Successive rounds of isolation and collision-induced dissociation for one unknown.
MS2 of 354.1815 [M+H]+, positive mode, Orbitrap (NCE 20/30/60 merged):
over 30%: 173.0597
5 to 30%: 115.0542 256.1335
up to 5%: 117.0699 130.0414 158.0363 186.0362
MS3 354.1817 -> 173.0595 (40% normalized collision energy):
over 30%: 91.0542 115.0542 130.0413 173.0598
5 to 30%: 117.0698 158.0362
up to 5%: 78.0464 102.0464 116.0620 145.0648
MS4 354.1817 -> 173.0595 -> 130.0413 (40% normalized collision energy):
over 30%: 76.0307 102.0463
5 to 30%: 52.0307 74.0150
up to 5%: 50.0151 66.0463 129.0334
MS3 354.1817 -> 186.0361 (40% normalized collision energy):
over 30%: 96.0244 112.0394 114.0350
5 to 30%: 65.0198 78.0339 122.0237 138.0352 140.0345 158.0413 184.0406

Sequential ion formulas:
C20H24N3O3+ -(C9H15N3O)-> C11H9O2+ -(C2H3O)-> C9H6O+
Molecular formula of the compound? C20H23N3O3
SMILES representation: c12ccc(CC)cc1c(C(=O)N1CCCCC1c1noc(CC)n1)co2
